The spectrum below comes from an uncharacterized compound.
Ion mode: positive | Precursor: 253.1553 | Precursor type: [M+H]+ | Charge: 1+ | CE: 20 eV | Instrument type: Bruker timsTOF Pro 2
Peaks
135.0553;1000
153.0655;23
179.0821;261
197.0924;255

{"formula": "C13H20N2O3", "smiles": "CC(C)(C)n1nc(C(=O)OCCO)cc1C1CC1", "name": "2-hydroxyethyl 1-tert-butyl-5-cyclopropyl-1H-pyrazole-3-carboxylate"}
